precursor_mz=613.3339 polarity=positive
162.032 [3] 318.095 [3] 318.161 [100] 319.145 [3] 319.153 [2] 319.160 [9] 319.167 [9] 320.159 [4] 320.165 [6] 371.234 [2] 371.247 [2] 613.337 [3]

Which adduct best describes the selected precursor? [2M+Na]+
Proposed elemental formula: C15H25N3OS
Precursor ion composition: C30H50N6NaO2S2+
Canonical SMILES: C(C)(C)Cc1nc(C(=O)N2CC(C)N(C)C(C)C2)cs1
Proposed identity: (2R,6S)-1,2,6-trimethyl-4-[2-(2-methylpropyl)-1,3-thiazole-4-carbonyl]piperazine
MS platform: Bruker timsTOF Pro 2
Collision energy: stepped 20/40/60 eV
